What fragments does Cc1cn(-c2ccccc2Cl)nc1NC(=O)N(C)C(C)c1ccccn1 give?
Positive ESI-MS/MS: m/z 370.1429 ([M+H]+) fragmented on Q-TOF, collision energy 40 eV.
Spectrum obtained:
S [> 30 %]: m/z 234.044 [C11H9ClN3O+]
M [5–30 %]: m/z 106.066 [C7H8N+] 137.108 [C8H13N2+]
W [≤ 5 %]: m/z 191.038 [C10H8ClN2+] 155.061 [C10H7N2+] 131.074 199.075 156.069 [C10H8N2+]
